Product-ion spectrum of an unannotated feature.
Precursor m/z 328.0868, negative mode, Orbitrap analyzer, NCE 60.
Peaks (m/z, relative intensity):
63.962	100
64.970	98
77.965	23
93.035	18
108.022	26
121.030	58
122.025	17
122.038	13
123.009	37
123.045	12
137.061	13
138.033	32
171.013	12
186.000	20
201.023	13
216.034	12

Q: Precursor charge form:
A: [M-H]-
Q: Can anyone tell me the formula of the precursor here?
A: C14H18NO6S-
Q: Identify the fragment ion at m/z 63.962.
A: O2S-
Q: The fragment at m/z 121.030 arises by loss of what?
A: C7H13NO4S
Q: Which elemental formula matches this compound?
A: C14H19NO6S
Q: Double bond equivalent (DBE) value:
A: 6
Q: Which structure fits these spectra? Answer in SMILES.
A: COc1ccc(S(=O)(=O)N2CCC(C(=O)O)CC2)c(OC)c1
